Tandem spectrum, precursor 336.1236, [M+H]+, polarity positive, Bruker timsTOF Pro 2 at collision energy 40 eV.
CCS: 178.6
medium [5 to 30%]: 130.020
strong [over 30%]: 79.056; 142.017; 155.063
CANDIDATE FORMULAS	C8H20F2N5O5P (-2.1 ppm), C10H24ClFN3O4P (-4.1 ppm), C15H18ClN5O2 (+4.2 ppm), C20H18ClN3 (-7.8 ppm); 66 CHNOPSFCl formulas within 10 ppm
FORMULA	C15H18ClN5O2
FRAGMENTS	142.017 C5H5ClN3+
GROUPS	alcohol, pyrimidine, aryl chloride
SMILES	OC1CC(c2nc(C3CC3)no2)CC1CNc1ncc(Cl)cn1
